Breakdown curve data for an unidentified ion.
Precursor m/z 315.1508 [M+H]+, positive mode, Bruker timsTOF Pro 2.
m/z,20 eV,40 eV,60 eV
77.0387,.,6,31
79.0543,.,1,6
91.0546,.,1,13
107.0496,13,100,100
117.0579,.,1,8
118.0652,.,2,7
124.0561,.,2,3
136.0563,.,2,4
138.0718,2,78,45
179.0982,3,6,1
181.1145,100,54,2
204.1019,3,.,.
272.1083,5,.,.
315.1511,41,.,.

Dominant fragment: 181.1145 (C10H14FN2+) at low energy, 107.0496 (C7H7O+) at high energy.
Write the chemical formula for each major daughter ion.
181.1145 C10H14FN2+, 138.0718 C8H9FN+, 107.0496 C7H7O+, 91.0546 C7H7+, 77.0387 C6H5+
Molecular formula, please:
C18H19FN2O2
Which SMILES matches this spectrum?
O=C(Cc1ccc(O)cc1)N1CCN(c2ccccc2F)CC1
